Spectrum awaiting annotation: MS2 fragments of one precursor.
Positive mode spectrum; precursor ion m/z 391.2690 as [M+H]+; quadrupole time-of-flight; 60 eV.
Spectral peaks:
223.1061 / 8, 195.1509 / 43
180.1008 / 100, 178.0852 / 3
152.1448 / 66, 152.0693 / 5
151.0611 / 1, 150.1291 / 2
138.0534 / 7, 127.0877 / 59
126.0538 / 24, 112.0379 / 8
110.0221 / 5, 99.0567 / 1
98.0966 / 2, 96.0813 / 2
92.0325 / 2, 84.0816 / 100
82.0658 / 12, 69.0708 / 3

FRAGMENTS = 195.1509 C11H19N2O+, 180.1008 C8H13F3N+, 152.1448 C10H18N+, 127.0877 C6H11N2O+, 126.0538 C4H7F3N+, 112.0379 C3H5F3N+, 84.0816 C5H10N+, 82.0658 C5H8N+
FORMULA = C19H33F3N4O
RDBE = 4
SMILES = C1(N2CCC(NC(=O)NCC3CCN(CC(F)(F)F)CC3)CC2)CCCC1
NAME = 1-(1-cyclopentylpiperidin-4-yl)-3-{[1-(2,2,2-trifluoroethyl)piperidin-4-yl]methyl}urea
